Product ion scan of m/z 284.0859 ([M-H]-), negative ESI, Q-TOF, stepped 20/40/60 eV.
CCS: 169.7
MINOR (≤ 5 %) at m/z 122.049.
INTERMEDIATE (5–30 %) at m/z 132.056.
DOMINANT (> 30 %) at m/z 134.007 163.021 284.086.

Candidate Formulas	C15H15N3OS (-1.4 ppm), C17H16ClNO (+4.0 ppm), C8H20N3O4PS (+6.9 ppm), C13H20NO2PS (-7.2 ppm); 28 CHNOPSFCl formulas within 10 ppm
Formula	C15H15N3OS
Fragments	134.007 C7H4NS-, 132.056 C7H6N3-
Smiles	Cc1nnc(SCc2ccc(CO)cc2)c(C#N)c1C
Name	3-({[4-(hydroxymethyl)phenyl]methyl}sulfanyl)-5,6-dimethylpyridazine-4-carbonitrile
